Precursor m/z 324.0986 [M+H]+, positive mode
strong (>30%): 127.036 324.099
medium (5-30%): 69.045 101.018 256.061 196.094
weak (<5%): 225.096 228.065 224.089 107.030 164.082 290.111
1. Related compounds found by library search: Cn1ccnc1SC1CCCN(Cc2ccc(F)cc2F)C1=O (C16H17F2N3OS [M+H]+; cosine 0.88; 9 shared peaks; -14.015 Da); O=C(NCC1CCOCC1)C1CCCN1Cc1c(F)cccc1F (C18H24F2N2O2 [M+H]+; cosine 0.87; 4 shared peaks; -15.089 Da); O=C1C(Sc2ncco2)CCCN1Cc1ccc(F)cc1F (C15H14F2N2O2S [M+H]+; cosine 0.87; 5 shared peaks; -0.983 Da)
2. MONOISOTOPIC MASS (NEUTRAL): 323.0904
3. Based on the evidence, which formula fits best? C15H15F2N3OS
4. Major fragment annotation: 256.061 C12H12F2NOS+; 127.036 C7H5F2+; 69.045 C3H5N2+
5. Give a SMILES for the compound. O=C1C(Sc2ncc[nH]2)CCCN1Cc1ccc(F)cc1F
6. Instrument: Bruker timsTOF Pro 2
7. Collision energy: stepped 20/40/60 eV
8. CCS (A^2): 171.5
